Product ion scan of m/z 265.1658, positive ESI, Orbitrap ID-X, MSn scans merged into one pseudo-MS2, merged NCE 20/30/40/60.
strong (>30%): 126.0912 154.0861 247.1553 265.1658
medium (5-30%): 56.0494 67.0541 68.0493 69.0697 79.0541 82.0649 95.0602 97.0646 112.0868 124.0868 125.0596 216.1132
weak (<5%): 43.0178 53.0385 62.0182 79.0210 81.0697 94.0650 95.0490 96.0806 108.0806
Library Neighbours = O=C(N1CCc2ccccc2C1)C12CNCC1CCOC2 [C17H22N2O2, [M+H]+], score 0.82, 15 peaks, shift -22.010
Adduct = [M+H]+
Neutral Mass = 264.1586
Candidate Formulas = C13H20N4O2 (-0.4 ppm), C13H28OS2 (+1.4 ppm), C8H21ClN8 (+2.9 ppm), C10H21FN4O3 (-4.7 ppm); 5 CHNOPSFCl formulas within 5 ppm
Formula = C13H20N4O2
Fragments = 247.1553 C13H19N4O+; 154.0861 C8H12NO2+; 126.0912 C7H12NO+; 112.0868 C5H10N3+; 97.0646 C6H9O+
Groups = amide; secondary amine; pyrrolidine; pyrazole
Name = rac-(3aR,7aR)-N-(1,5-dimethyl-1H-pyrazol-4-yl)-octahydropyrano[3,4-c]pyrrole-3a-carboxamide
Smiles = Cc1c(NC(=O)C23CNCC2CCOC3)cnn1C
